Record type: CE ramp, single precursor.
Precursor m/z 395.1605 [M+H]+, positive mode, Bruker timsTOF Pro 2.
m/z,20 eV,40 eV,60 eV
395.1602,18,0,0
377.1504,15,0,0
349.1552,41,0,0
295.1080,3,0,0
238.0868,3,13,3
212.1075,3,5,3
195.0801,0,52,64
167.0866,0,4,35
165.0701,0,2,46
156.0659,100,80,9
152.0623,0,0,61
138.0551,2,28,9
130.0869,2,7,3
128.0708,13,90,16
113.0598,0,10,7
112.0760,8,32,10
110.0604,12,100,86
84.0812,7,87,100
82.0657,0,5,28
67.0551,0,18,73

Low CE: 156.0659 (C7H10NO3+) most intense. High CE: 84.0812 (C5H10N+) most intense.
FRAGMENTS	377.1504 C22H21N2O4+, 349.1552 C21H21N2O3+, 238.0868 C15H12NO2+, 195.0801 C14H11O+, 167.0866 C13H11+, 165.0701 C13H9+, 156.0659 C7H10NO3+, 152.0623 C12H8+
FORMULA	C22H22N2O5
SMILES	O=C(Nc1cccc(-c2ccc3c(c2)CCO3)c1)C(=O)N1CCC(C(=O)O)CC1
NAME	1-({[3-(2,3-dihydro-1-benzofuran-5-yl)phenyl]carbamoyl}carbonyl)piperidine-4-carboxylic acid
